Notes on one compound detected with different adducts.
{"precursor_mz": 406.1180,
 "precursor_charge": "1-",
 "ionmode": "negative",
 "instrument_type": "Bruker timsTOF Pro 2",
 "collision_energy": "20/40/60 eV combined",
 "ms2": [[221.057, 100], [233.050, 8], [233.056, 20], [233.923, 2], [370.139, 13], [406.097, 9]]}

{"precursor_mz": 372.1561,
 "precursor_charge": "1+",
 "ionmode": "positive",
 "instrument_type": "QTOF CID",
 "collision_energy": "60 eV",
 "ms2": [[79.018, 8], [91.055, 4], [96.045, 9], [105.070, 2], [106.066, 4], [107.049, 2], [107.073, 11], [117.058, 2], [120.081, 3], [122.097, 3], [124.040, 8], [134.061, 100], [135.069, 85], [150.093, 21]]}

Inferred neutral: 371.1486 from 406.1180 as [M+Cl]-, 371.1488 from 372.1561 as [M+H]+
From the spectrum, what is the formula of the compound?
C19H21N3O5
Label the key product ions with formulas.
from the [M+Cl]- precursor, 370.139 C19H20N3O5-; 233.056 C11H9N2O4-; 221.057 C10H9N2O4-
Deduced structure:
COc1ccc(C)cc1N1CC(C(=O)NCc2ccc(C(N)=O)o2)CC1=O
